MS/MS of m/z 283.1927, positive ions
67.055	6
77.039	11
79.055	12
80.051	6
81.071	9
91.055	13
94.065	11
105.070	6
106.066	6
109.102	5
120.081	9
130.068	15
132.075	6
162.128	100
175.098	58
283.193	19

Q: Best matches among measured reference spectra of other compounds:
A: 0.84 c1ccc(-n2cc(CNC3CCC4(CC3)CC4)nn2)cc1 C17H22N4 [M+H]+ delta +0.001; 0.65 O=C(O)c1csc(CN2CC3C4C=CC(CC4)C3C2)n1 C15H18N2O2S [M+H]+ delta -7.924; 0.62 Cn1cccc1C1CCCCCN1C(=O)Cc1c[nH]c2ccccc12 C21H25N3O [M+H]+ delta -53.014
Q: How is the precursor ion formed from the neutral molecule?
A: [M+H]+
Q: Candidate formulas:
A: C17H22N4 (+3.5 ppm), C13H28ClFN2O (-7.1 ppm), C14H28F2OS (+9.0 ppm); 12 CHNOPSFCl formulas within 10 ppm
Q: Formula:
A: C17H22N4
Q: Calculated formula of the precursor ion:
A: C17H23N4+
Q: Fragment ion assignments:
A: 175.098 C9H11N4+, 91.055 C7H7+, 79.055 C6H7+
Q: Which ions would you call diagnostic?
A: 77.039 = phenyl
Q: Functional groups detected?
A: secondary amine, benzene ring
Q: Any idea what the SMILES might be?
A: c1ccc(-n2cc(CNC3CC4(CCCC4)C3)nn2)cc1
Q: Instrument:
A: Bruker timsTOF Pro 2
Q: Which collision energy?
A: stepped 20/40/60 eV
Q: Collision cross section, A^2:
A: 176.2
